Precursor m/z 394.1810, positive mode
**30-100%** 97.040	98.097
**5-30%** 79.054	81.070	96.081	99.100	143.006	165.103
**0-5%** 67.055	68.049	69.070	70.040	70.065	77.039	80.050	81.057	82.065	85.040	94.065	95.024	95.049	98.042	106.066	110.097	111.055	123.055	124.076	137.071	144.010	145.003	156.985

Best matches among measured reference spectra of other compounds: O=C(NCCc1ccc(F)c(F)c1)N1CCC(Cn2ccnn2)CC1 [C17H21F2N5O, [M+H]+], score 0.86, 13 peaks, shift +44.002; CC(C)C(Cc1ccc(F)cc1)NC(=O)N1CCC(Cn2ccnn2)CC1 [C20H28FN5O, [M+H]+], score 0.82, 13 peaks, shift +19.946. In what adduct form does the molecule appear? [M+H]+. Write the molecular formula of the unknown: C19H25ClFN5O. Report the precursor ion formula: C19H26ClFN5O+. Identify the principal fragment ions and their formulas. 98.097 C6H12N+; 97.040 C4H5N2O+; 96.081 C6H10N+; 81.070 C6H9+; 79.054 C6H7+. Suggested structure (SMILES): CC(C)(CNC(=O)N1CCC(Cn2ccnn2)CC1)c1ccc(F)cc1Cl. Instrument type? Bruker timsTOF Pro 2. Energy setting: 60 eV. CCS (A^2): 182.3.
